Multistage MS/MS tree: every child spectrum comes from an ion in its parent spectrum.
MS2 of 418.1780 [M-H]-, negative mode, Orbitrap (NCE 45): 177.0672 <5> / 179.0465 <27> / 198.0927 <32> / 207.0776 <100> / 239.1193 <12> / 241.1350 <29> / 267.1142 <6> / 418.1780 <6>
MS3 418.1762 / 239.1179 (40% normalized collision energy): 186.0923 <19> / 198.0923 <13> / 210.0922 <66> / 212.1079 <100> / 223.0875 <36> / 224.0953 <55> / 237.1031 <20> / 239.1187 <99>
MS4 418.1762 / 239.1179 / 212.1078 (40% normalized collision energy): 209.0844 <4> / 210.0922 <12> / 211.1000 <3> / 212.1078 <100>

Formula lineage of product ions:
C24H24N3O4-, minus C9H9NO3 gives C15H15N2O-, minus CHN gives C14H14NO-
1. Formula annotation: C24H25N3O4
2. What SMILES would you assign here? Cc1cc(C)c2[nH]c3c(c(=O)c2c1)CN(CC(=O)Nc1ccc2c(c1)OCCO2)CC3
